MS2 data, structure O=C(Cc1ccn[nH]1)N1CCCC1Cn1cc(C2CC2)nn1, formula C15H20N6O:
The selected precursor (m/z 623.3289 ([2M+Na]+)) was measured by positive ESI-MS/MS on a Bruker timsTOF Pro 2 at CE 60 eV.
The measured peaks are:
m/z|intensity [%]|ion
323.1592|100|C15H20N6NaO+
295.1532|18|
268.1216|4|C14H14N5O+
267.1230|74|
187.1208|14|
106.0642|14|C7H8N+
104.0357|2|C4H5N2Na+
Collision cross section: 236.8
